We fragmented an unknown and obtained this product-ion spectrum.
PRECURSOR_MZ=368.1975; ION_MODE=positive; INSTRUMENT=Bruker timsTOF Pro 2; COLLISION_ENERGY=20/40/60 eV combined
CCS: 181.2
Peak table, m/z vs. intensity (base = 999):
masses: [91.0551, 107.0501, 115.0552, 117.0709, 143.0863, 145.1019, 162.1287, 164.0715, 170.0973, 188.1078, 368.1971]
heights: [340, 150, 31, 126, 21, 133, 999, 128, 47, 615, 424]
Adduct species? [M+H]+. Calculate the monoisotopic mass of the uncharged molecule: 367.1896. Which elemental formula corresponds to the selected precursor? C21H26N3O3+. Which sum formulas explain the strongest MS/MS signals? 188.1078 C12H14NO+, 162.1287 C11H16N+, 145.1019 C11H13+, 107.0501 C7H7O+, 91.0551 C7H7+. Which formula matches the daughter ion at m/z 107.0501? C7H7O+. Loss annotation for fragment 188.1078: C9H12N2O2. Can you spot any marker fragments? 91.0551 = benzyl/tropylium. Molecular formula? C21H25N3O3. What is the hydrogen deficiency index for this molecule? 11. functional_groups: amide, urea, benzene ring, pyrrolidine. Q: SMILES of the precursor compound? NC(=O)COc1cccc(CNC(=O)N2CCCC2Cc2ccccc2)c1.
